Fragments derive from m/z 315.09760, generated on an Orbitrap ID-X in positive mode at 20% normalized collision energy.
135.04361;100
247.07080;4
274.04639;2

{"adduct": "[M+H]+", "neutral_mass": "314.0903", "candidate_formulas": "C16H14N2O5 (+0.2 ppm), C8H15F5N2O5 (+0.7 ppm), C9H20ClN4O4P (-2.4 ppm), C11H23ClN2O2S2 (+4.4 ppm); 31 CHNOPSFCl formulas within 5 ppm", "formula": "C16H14N2O5", "fragments": "247.07080 C12H11N2O4+, 135.04361 C8H7O2+", "diagnostic_ions": "135.04361 = methylenedioxybenzyl or methoxybenzoyl", "groups": "amide; imide; methoxy; benzene ring", "smiles": "COc1ccccc1C(=O)NN1C(=O)C2C3C=CC(O3)C2C1=O"}
